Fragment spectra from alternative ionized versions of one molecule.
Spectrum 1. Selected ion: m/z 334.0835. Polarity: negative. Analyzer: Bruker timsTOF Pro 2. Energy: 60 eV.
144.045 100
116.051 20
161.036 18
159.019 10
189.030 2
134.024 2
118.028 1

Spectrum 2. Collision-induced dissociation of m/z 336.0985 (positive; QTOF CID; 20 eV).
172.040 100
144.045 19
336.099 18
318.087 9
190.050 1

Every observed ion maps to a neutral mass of 335.0908 from 334.0835 as [M-H]-; 335.0912 from 336.0985 as [M+H]+.
Chemical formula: C18H13N3O4. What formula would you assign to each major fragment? from the [M+H]+ precursor, 318.087 C18H12N3O3+; 172.040 C10H6NO2+; 144.045 C9H6NO+. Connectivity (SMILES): O=C1COc2ccc(NC(=O)c3cc4ccccc4c(=O)[nH]3)cc2N1.
